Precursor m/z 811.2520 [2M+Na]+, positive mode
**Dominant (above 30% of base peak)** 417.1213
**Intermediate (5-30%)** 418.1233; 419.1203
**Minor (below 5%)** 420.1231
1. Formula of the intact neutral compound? C17H22N4O5S
2. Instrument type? Bruker timsTOF Pro 2
3. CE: 20/40/60 eV combined
4. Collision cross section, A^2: 280.4
